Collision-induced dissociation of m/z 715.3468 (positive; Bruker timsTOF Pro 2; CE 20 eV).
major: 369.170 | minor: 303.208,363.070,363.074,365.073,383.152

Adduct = [2M+Na]+
Neutral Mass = 346.1794
Formula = C21H22N4O
